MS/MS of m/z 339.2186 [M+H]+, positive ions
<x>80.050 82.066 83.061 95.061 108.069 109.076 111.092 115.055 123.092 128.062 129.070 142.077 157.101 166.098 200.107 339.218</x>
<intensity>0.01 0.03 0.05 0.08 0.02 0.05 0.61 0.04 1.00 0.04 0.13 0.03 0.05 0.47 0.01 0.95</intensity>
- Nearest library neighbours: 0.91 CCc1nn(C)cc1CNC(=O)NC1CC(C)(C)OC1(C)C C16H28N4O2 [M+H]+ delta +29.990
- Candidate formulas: C20H26N4O (+2.0 ppm), C18H31N2O2P (-2.9 ppm), C16H34O5S (-4.1 ppm), C18H36Cl2O (-8.9 ppm); 25 CHNOPSFCl formulas within 10 ppm
- Empirical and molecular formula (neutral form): C20H26N4O
- Any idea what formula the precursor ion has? C20H27N4O+
- Interpreted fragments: 166.098 C8H12N3O+, 157.101 C12H13+, 129.070 C10H9+, 123.092 C7H11N2+, 111.092 C6H11N2+, 109.076 C6H9N2+, 95.061 C5H7N2+, 83.061 C4H7N2+
- Structure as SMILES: C(C)c1nn(C)cc1CNC(=O)NCC1CC12CCc1ccccc12
- Instrument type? Bruker timsTOF Pro 2
- Energy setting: stepped 20/40/60 eV
- CCS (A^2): 176.3
